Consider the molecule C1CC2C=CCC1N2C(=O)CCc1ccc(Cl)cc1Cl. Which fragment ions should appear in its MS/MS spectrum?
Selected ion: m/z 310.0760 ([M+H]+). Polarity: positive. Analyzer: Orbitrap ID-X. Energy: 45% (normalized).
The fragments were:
{"peaks": [[67.0540, 3, "C5H7+"], [77.0384, 3, "C6H5+"], [82.0650, 2, "C5H8N+"], [91.0540, 46, "C7H7+"], [93.0697, 100, "C7H9+"], [95.0490, 16, "C6H7O+"], [110.0963, 34, "C7H12N+"], [158.9762, 10, "C7H5Cl2+"], [172.9920, 22, "C8H7Cl2+"], [218.0136, 17, "C9H10Cl2NO+"], [310.0749, 5, "C16H18Cl2NO+"]]}
